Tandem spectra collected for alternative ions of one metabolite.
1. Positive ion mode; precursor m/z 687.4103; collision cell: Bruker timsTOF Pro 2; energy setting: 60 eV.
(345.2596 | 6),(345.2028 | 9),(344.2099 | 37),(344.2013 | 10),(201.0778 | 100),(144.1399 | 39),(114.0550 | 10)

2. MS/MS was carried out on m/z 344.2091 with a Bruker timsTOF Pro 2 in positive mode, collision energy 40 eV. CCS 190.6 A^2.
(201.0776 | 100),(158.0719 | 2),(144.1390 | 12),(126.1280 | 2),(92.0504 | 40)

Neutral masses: 343.2015 from 687.4103 as [2M+H]+; 343.2018 from 344.2091 as [M+H]+.
What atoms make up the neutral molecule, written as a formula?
C18H25N5O2
Major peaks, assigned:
from the [M+H]+ precursor, 201.0776 C10H9N4O+; 144.1390 C8H18NO+; 92.0504 C6H6N+
Propose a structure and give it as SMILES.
CC(CO)C1CCN(C(=O)Nc2cnn(Cc3ccccn3)c2)CC1
